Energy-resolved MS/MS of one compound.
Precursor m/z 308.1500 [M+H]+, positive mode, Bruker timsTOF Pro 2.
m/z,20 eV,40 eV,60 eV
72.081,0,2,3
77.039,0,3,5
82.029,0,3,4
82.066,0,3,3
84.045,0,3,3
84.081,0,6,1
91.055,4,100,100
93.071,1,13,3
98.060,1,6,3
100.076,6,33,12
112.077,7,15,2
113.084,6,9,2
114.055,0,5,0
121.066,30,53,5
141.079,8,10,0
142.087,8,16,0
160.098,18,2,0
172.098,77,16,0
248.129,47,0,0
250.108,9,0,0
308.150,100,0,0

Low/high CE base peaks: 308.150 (C16H22NO5+) / 91.055 (C7H7+).
{"fragments": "248.129 C14H18NO3+; 172.098 C8H14NO3+; 160.098 C7H14NO3+; 142.087 C7H12NO2+; 121.066 C8H9O+; 112.077 C6H10NO+; 100.076 C5H10NO+; 93.071 C7H9+", "formula": "C16H21NO5", "smiles": "COC(=O)C1CN(C(=O)COc2ccccc2C)CC(C)O1"}
